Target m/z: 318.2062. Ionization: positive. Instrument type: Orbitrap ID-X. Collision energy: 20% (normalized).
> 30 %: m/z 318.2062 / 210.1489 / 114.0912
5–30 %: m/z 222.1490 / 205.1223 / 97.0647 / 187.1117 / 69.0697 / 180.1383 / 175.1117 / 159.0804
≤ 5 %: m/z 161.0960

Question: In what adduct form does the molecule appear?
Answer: [M+H]+
Question: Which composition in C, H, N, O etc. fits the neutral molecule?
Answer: C19H27NO3
Question: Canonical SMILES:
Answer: COc1ccccc1C1(CNC(=O)C2CCCC2)CCOCC1
